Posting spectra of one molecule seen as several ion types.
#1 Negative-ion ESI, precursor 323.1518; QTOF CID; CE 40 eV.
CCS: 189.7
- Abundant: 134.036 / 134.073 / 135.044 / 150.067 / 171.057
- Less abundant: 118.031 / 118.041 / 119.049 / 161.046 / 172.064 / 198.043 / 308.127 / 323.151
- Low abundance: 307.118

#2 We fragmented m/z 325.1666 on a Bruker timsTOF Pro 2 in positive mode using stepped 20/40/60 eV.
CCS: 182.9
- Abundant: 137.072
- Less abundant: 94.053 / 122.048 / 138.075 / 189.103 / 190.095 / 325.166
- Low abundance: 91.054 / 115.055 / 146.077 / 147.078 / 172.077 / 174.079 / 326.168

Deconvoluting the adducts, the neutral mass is 324.1591 from 323.1518 as [M-H]-, 324.1593 from 325.1666 as [M+H]+.
1. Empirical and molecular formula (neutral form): C18H20N4O2
2. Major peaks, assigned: from the [M-H]- precursor, 308.127 C17H16N4O2-; 198.043 C11H6N2O2-; 172.064 C10H8N2O-; 171.057 C10H7N2O-; 161.046 C7H5N4O-
3. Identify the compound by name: 3-[1-(3-methoxyphenyl)cyclopropyl]-5-[5-(propan-2-yl)-1H-pyrazol-3-yl]-1,2,4-oxadiazole
4. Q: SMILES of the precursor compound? COc1cccc(C2(c3noc(-c4cc(C(C)C)[nH]n4)n3)CC2)c1
